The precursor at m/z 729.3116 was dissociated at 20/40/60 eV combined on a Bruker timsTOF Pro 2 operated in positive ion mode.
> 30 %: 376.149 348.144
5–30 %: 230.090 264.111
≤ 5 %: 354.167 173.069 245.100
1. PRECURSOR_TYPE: [2M+Na]+
2. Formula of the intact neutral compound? C17H19N7O2
3. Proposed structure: Cc1noc(C2CCCN2C(=O)C(C)n2nnc(-c3ccccc3)n2)n1
4. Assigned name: 1-[2-(3-methyl-1,2,4-oxadiazol-5-yl)pyrrolidin-1-yl]-2-(5-phenyl-2H-1,2,3,4-tetrazol-2-yl)propan-1-one
